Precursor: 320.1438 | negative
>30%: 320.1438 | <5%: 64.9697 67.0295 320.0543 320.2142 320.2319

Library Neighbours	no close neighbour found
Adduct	[M-H]-
Formula	C16H23N3O2S
Fragments	67.0295 C3H3N2-
Rdbe	7
Smiles	C(CNS(=O)(=O)c1c(C)c(C)cc(C)c1C)Cn1ccnc1
Instrument	Orbitrap ID-X
Collision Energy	20% (normalized)
